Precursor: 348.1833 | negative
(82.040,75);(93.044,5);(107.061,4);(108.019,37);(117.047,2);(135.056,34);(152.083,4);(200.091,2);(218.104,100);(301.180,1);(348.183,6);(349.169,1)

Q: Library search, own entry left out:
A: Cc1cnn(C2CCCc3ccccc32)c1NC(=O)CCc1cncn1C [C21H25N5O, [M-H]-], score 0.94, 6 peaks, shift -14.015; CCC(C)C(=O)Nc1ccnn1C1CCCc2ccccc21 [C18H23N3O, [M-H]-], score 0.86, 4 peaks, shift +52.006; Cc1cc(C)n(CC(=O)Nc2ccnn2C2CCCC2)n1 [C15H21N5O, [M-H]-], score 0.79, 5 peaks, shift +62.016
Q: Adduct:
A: [M-H]-
Q: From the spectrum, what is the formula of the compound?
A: C20H23N5O
Q: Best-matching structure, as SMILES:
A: Cn1cncc1CCC(=O)Nc1ccnn1C1CCCc2ccccc21
Q: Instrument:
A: Bruker timsTOF Pro 2
Q: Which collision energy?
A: 40 eV
Q: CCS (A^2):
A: 207.8
